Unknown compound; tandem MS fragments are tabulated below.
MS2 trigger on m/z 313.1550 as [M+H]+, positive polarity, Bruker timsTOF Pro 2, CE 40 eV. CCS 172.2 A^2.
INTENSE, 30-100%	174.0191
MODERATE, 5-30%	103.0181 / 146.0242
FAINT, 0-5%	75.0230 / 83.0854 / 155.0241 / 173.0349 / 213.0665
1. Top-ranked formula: C18H20N2O3
2. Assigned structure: O=C1NC(=O)c2c1cccc2C(=O)N(C1CCCCC1)C1CC1
